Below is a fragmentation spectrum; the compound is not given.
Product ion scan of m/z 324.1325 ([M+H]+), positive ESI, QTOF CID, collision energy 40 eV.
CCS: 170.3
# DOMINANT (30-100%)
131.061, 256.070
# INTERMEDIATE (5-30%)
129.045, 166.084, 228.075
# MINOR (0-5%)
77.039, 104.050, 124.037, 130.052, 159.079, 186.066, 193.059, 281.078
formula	C16H16F3N3O
smiles	CC(C1CC1)N(CC(F)(F)F)C(=O)c1cnc2ccccc2n1
